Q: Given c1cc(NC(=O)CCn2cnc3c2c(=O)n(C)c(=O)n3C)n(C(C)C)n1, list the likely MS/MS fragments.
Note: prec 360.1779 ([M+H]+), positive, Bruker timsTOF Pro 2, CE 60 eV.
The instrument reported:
[
- (81.0450 279)
- (84.0558 450) "C3H6N3+"
- (95.0604 70) "C5H7N2+"
- (96.0559 208) "C4H6N3+"
- (108.0559 198) "C5H6N3+"
- (109.0399 198) "C5H5N2O+"
- (110.0352 147) "C4H4N3O+"
- (120.0559 906) "C6H6N3+"
- (123.0556 660) "C6H7N2O+"
- (124.0513 467) "C5H6N3O+"
- (136.0505 145) "C6H6N3O+"
- (137.0823 275) "C6H9N4+"
- (138.0663 172) "C6H8N3O+"
- (178.0618 147) "C8H8N3O2+"
- (181.0724 999) "C7H9N4O2+"
- (193.0722 447) "C8H9N4O2+"
]
Ion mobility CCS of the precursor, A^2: 185.1
